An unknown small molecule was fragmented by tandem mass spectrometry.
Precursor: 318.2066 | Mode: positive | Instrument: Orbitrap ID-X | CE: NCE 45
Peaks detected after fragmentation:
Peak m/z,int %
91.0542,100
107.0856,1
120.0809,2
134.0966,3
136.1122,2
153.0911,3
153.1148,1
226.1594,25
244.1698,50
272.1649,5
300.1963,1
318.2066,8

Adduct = [M+H]+
Neutral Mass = 317.1991
Precursor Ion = C19H28NO3+
Fragments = 244.1698 C16H22NO+, 226.1594 C16H20N+, 91.0542 C7H7+
Formula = C19H27NO3
Rdbe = 7
Smiles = CCOC(=O)C12CCC(O)CC1CCN(Cc1ccccc1)C2
